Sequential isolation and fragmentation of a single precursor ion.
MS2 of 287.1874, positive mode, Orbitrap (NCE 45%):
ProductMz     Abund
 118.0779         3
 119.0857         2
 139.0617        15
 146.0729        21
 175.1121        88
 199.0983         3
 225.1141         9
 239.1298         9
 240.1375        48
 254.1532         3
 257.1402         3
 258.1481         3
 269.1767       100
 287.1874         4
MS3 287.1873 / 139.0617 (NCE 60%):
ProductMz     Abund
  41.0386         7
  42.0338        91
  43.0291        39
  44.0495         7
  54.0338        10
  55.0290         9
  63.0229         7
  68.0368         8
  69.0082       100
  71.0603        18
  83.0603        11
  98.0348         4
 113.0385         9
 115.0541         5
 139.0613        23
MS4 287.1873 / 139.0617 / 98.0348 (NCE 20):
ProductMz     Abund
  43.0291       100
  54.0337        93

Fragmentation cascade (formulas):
C16H23N4O+, minus C11H16 gives C5H7N4O+, minus C2H3N gives C3H4N3O+
Adduct: [M+H]+
Formula: C16H22N4O
Smiles: CCC(C)(C)c1ccc(C(=O)Nc2nc(C)n(C)n2)cc1
